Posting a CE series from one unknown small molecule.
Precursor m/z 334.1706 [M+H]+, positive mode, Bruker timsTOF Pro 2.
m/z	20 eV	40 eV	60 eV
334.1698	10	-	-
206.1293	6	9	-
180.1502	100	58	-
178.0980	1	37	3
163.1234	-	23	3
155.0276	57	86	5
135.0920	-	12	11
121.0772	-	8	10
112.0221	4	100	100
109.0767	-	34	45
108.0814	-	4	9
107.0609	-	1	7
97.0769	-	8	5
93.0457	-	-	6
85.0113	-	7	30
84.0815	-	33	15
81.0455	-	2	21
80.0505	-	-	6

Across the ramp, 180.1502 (C10H18N3+) is the base peak at the low end and 112.0221 (C5H6NS+) at the high end.
FORMULA	C16H23N5OS
SMILES	CCn1cc(C2CCN(C(=O)NCCc3cscn3)CC2)cn1
NAME	4-(1-ethyl-1H-pyrazol-4-yl)-N-[2-(1,3-thiazol-4-yl)ethyl]piperidine-1-carboxamide
